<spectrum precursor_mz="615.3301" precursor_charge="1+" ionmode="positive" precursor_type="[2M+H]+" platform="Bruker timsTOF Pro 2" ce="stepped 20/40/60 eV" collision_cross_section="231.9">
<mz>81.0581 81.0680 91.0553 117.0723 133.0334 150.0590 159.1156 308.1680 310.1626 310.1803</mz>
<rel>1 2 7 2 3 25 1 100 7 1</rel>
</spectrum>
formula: C17H25NO2S
diagnostic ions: 91.0553 = benzyl/tropylium
smiles: C1CCC(CNC2CCC(Cc3ccccc3)C2)S1(=O)=O
